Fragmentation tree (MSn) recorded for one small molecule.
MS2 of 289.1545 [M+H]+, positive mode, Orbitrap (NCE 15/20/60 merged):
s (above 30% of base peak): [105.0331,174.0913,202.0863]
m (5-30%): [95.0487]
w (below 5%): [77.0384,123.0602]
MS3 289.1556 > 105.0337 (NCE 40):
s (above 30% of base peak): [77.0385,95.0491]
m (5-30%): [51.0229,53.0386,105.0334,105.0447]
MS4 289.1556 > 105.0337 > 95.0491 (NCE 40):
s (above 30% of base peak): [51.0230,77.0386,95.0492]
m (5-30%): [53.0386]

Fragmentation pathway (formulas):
C16H21N2O3+ -(C9H16N2O2)-> C7H5O+
Write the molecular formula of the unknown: C16H20N2O3. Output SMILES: c1cccc(C(=O)N2CCCC2C(=O)N2CCOCC2)c1.
